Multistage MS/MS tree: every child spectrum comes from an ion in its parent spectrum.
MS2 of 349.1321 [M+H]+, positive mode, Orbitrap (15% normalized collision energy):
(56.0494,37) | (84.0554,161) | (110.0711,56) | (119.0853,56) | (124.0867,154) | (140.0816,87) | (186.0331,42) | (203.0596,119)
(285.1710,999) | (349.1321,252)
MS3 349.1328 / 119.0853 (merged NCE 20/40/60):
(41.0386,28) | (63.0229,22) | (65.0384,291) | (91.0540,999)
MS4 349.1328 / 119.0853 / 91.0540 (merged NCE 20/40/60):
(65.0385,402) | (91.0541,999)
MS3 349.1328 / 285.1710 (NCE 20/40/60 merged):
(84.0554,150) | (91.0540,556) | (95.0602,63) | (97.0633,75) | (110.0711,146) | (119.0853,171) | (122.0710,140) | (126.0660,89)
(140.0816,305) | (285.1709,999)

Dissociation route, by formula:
C16H21N4O3S+, minus C7H10N4O3S gives C9H11+, minus C2H4 gives C7H7+
FORMULA	C16H20N4O3S
SMILES	CCC(C(=O)N1CC(S(=O)(=O)c2nncn2C)C1)c1ccccc1
